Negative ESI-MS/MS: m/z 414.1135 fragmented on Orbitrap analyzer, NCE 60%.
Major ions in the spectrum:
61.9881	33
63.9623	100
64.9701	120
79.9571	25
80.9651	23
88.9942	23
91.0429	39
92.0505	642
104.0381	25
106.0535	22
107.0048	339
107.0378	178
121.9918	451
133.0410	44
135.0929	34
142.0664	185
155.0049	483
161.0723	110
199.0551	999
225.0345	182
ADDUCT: [M+HCOO]-
FORMULA: C19H19N3O3S
PRECURSOR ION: C20H20N3O5S-
FRAGMENTS: 155.0049 C6H5NO2S-, 107.0048 C2H5NO2S-, 92.0505 C6H6N-
SMILES: CCNS(=O)(=O)c1ccc(NC(=O)Nc2cccc3ccccc23)cc1
